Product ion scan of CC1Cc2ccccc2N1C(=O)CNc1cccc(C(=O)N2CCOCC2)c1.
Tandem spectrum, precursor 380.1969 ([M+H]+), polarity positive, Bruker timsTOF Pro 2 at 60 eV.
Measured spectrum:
(77.0389, 13) = C6H5+,(78.0340, 7) = C5H4N+,(79.0545, 10) = C6H7+,(93.0577, 5) = C6H7N+,(94.0654, 6) = C6H8N+,(104.0504, 53) = C7H6N+,(106.0656, 91) = C7H8N+,(114.0557, 2) = C5H8NO2+,(117.0578, 4) = C8H7N+,(118.0652, 8) = C8H8N+,(119.0734, 6) = C8H9N+,(130.0657, 3) = C9H8N+,(132.0451, 100) = C8H6NO+,(132.0814, 5) = C9H10N+,(133.0893, 4) = C9H11N+,(134.0606, 37) = C8H8NO+,(134.0970, 41) = C9H12N+,(146.0968, 3) = C10H12N+,(158.0616, 5) = C10H8NO+,(219.1140, 60) = C12H15N2O2+
Ion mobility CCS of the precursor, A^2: 192.5
